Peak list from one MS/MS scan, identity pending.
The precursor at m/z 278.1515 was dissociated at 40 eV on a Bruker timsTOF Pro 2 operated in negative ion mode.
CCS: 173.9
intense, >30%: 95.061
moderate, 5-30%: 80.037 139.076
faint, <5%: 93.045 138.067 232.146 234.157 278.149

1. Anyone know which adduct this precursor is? [M-H]-
2. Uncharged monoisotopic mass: 279.1583
3. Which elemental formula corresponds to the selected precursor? C14H20N3O3-
4. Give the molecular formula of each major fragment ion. 232.146 C13H18N3O-; 139.076 C8H11O2-; 95.061 C5H7N2-
5. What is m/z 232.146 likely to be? C13H18N3O-
6. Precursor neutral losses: CH2O2 (formic acid (or H2O + CO)) to 232.146
7. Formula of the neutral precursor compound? C14H21N3O3
8. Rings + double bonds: 6
9. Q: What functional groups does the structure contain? carboxylic acid, amide, pyrazole
10. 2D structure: Cc1c(C(=O)NC2(C(=O)O)CCCCCC2)cnn1C
